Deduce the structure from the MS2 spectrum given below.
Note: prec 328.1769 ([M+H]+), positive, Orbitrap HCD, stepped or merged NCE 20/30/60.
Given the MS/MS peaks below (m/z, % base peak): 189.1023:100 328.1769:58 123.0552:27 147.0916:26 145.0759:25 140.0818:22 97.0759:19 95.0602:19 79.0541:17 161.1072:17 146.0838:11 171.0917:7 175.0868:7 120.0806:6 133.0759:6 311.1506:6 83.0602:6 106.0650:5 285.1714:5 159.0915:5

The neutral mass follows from [M+H]+ as 328.1769 - 1.0073 = 327.1696 Da.
Within 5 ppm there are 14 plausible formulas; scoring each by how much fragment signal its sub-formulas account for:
C17H21N5O2 +0.3 ppm, 100%
C12H22ClN9 +2.9 ppm, 80%
C14H22FN5O3 -3.2 ppm, 98%
C15H26N3O3P -4.8 ppm, 95%
We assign C17H21N5O2, which fits the MS/MS peaks best (+0.3 ppm; RDBE = 10).
Peak-by-peak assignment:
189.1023 C11H13N2O+, loss of C6H9N3O
161.1072 C10H13N2+, loss of C7H9N3O2
147.0916 C9H11N2+, loss of C8H11N3O2
145.0759 C9H9N2+, loss of C8H13N3O2
140.0818 C6H10N3O+, loss of C11H12N2O
123.0552 C6H7N2O+, loss of C11H15N3O
97.0759 C5H9N2+, loss of C12H13N3O2
95.0602 C5H7N2+, loss of C12H15N3O2
79.0541 C6H7+, loss of C11H15N5O2
Fragment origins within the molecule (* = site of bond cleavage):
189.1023 *C(=O)C1C2CCC1(c1ccnn1C)C2
161.1072 *C1C2CCC1(c1ccnn1C)C2
145.0759 *C1C2CCC1(c1ccnn1*)C2
140.0818 *NCCc1cnc(=O)[nH]c1
Our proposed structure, Cn1nccc1C12CCC(C1)C2C(=O)NCCc1cnc(=O)[nH]c1, matches the formula C17H21N5O2.
